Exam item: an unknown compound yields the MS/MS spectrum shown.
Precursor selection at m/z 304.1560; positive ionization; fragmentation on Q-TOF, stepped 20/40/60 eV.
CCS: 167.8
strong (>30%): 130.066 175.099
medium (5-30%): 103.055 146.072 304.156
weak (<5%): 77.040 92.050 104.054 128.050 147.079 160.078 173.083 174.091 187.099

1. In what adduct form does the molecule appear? [M+H]+
2. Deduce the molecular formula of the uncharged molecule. C18H17N5
3. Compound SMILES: Cn1cnnc1-c1cccc(NCc2cccc3cc[nH]c23)c1
